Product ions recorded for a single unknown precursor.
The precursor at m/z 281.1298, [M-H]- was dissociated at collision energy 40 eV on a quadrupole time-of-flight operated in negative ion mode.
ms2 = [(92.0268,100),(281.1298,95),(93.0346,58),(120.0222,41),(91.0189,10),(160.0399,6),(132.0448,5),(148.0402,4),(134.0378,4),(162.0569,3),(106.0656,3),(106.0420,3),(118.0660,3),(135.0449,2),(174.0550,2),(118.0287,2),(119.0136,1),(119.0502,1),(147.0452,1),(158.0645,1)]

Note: [M-H]- assumed; M = 281.1298 + 1.0073 = 282.1371 Da.
Candidates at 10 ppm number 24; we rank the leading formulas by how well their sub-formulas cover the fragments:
C17H18N2O2 +0.9 ppm, 100%
C14H19FN2O3 -3.2 ppm, 100%
C7H16F2N8O2 +2.3 ppm, 96%
C7H19FN8OS -5.6 ppm, 96%
C9H23ClN6S -8.0 ppm, 94%
Equal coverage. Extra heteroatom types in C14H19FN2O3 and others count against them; C17H18N2O2 stands (+0.9 ppm, RDBE 10).
Subformula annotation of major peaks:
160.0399 C9H6NO2-, loss of C8H11N
148.0402 C8H6NO2-, loss of C9H11N
132.0448 C8H6NO-, loss of C9H11NO
120.0222 C7H4O2-, loss of C10H13N2
93.0346 C6H5O-, loss of C11H12N2O
92.0268 C6H4O-, loss of C11H13N2O
91.0189 C6H3O-, loss of C11H14N2O
For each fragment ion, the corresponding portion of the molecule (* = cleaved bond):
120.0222 *C(=O)c1ccc(O)cc1
93.0346 *c1ccc(O)cc1
92.0268 *c1ccc(O)cc1
91.0189 *c1ccc(O)cc1
These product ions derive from O=C(c1ccc(O)cc1)N1CCN(c2ccccc2)CC1, molecular formula C17H18N2O2.
